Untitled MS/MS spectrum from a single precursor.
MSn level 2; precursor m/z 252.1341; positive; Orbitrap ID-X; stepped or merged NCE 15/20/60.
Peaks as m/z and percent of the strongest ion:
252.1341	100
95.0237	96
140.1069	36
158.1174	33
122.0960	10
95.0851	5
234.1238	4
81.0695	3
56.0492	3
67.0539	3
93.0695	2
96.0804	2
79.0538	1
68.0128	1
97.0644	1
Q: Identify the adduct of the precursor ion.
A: [M+H]+
Q: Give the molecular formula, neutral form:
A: C12H17N3O3
Q: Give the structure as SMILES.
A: O=C(O)CCC1CCN(C(=O)c2cn[nH]c2)CC1
